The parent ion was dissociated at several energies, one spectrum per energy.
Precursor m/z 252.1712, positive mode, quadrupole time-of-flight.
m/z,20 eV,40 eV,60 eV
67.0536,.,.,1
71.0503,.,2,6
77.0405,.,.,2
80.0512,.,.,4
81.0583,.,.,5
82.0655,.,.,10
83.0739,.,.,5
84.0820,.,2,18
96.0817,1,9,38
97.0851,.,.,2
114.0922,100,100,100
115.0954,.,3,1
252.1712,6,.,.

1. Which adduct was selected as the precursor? [M+H]+
2. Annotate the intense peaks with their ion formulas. 114.0922 C6H12NO+; 96.0817 C6H10N+; 84.0820 C5H10N+; 82.0655 C5H8N+
3. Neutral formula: C13H21N3O2
4. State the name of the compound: {1-[(3-cyclopentyl-1,2,4-oxadiazol-5-yl)methyl]pyrrolidin-3-yl}methanol
5. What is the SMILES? OCC1CCN(Cc2nc(C3CCCC3)no2)C1
